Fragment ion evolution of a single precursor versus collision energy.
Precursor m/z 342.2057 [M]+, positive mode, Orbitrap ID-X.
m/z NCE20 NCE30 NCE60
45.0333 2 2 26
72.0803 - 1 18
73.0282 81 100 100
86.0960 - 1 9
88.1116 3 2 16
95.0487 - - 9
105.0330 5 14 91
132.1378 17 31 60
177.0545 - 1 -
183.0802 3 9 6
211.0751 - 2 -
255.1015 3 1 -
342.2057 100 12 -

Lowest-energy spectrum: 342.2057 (C21H28NO3+) on top. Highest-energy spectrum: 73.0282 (C3H5O2+) on top.
Q: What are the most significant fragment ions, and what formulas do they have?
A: 132.1378 C7H18NO+; 105.0330 C7H5O+; 88.1116 C5H14N+; 73.0282 C3H5O2+; 72.0803 C4H10N+; 45.0333 C2H5O+
Q: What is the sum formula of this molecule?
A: C21H28NO3+
Q: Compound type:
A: Diphenylmethanes
Q: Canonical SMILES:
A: CC[N+](C)(CC)CCOC(=O)C(O)(c1ccccc1)c1ccccc1
Q: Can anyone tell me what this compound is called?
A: Methylbenactyzium
